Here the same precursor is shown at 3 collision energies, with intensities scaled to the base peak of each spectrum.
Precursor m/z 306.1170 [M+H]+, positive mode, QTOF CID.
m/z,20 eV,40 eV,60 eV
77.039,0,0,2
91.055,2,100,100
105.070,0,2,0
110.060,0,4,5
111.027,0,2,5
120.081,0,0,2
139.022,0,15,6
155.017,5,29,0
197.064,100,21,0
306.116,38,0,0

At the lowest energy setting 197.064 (C10H13O2S+) is the base peak; at the highest, 91.055 (C7H7+) is.
{"formula": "C16H19NO3S", "smiles": "Cc1cccc(S(=O)(=O)CCCOc2cccnc2C)c1"}
